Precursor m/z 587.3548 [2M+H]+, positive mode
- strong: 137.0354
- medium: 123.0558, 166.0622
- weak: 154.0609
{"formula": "C15H23N3O3", "fragments": "166.0622 C7H8N3O2+, 137.0354 C6H5N2O2+, 123.0558 C6H7N2O+", "smiles": "CC(C)(CNC(=O)c1cc(C(N)=O)c[nH]1)C1(O)CCCC1", "name": "N2-[2-(1-hydroxycyclopentyl)-2-methylpropyl]-1H-pyrrole-2,4-dicarboxamide", "instrument": "Bruker timsTOF Pro 2", "collision_energy": "60 eV", "ccs": "238.8"}
